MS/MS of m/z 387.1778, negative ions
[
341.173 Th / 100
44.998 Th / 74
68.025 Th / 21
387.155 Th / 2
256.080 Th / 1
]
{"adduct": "[M+HCOO]-", "formula": "C17H22N6O2", "fragments": "341.173 C17H21N6O2-; 68.025 C2H2N3-", "groups": "amide; aniline nitrogen; benzene ring; piperidine", "smiles": "n1cnn(CCNC(=O)c2ccc(N3CCCC(C(N)=O)C3)cc2)c1", "instrument": "Orbitrap ID-X", "collision_energy": "20% (normalized)"}
